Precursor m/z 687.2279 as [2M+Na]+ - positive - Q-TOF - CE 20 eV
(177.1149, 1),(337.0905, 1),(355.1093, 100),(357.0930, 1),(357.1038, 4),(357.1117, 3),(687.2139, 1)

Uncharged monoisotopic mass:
332.1195
Elemental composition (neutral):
C17H20N2O3S
Determine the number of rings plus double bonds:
9
